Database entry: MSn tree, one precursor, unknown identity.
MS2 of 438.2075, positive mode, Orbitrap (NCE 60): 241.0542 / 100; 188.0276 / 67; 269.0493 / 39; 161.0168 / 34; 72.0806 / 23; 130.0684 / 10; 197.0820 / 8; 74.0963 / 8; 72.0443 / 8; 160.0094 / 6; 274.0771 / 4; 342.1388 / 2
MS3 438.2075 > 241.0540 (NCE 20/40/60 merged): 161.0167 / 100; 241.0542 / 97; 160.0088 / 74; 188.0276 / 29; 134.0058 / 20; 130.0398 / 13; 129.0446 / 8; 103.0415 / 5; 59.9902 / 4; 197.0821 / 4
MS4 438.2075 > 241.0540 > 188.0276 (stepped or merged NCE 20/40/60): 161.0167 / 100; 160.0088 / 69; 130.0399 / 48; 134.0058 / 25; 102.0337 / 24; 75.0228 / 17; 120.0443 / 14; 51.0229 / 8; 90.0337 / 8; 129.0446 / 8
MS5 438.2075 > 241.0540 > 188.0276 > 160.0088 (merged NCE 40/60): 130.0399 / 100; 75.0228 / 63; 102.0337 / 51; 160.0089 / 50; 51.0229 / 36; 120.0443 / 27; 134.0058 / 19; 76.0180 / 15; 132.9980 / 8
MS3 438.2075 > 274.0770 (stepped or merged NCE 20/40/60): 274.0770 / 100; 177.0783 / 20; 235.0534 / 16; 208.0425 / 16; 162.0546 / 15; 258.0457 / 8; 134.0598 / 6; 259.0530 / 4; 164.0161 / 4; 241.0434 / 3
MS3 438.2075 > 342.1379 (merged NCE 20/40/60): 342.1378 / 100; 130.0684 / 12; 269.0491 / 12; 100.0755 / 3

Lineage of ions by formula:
C22H28N7OS+ -(C10H19N3O)-> C12H9N4S+ -(C3H3N)-> C9H6N3S+ -(CH2N)-> C8H4N2S+
C22H28N7OS+ -(C5H8N2)-> C17H20N5OS+
adduct: [M+H]+
formula: C22H27N7OS
smiles: CCN(CC)C(=O)CSc1nc2ccccc2c2nc(CCn3nc(C)cc3C)nn12
